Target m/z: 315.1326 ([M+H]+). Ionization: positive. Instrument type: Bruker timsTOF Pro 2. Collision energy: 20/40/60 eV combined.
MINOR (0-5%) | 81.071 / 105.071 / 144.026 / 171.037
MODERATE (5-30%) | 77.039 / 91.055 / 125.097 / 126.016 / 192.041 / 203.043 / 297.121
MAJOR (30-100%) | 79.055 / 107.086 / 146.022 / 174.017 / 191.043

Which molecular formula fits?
C15H17F3N2O2
Anyone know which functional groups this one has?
amide; alcohol; pyridine; pyrrolidine; trifluoromethyl
Structure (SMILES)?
O=C(c1ncccc1C(F)(F)F)N1CCC(O)C12CCCC2
